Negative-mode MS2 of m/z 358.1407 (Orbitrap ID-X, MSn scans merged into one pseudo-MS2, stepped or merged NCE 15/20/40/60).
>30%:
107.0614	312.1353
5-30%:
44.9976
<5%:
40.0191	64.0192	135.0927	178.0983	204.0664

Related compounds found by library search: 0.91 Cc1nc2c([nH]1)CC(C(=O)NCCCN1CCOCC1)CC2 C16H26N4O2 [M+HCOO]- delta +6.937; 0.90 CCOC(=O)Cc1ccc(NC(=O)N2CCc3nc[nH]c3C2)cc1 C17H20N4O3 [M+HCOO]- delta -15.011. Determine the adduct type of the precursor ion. [M+HCOO]-. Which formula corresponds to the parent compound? C17H19N3O3. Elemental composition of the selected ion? C18H20N3O5-. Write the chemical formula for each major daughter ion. 312.1353 C17H18N3O3-, 178.0983 C9H12N3O-, 107.0614 C6H7N2-, 44.9976 CHO2-, 40.0191 C2H2N-. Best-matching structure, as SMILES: Cc1nc2c([nH]1)CC(C(=O)NCc1ccc3c(c1)OCO3)CC2.
